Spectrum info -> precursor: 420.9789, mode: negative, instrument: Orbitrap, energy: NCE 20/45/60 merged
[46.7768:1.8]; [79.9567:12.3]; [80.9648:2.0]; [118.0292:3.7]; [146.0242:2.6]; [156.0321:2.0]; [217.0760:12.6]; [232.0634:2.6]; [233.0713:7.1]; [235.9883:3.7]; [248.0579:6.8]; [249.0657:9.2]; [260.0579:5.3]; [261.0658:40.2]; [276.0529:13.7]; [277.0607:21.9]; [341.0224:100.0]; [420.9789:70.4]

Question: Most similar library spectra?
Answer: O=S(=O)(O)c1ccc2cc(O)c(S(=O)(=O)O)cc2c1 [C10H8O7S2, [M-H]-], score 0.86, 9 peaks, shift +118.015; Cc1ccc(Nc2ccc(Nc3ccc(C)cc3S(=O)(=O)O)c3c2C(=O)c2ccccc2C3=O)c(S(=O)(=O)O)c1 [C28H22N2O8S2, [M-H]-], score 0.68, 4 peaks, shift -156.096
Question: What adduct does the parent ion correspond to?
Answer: [M-H]-
Question: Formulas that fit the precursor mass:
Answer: C18H10ClF2N2O2PS (+1.1 ppm), C9H4F6N6O5S (-1.5 ppm), C12H14F3O7PS2 (-2.1 ppm), C9H17Cl2FO11S (+2.2 ppm), C16H10N2O8S2 (-4.0 ppm); 144 CHNOPSFCl formulas within 5 ppm
Question: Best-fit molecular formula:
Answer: C16H10N2O8S2
Question: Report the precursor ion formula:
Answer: C16H9N2O8S2-
Question: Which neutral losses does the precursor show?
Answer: O3S (sulfur trioxide) to 341.0224
Question: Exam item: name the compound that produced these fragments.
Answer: Indigotindisulfonic acid
Question: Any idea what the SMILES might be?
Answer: O=C1C(c2[nH]c3ccc(S(=O)(=O)O)cc3c2O)=Nc2ccc(S(=O)(=O)O)cc21
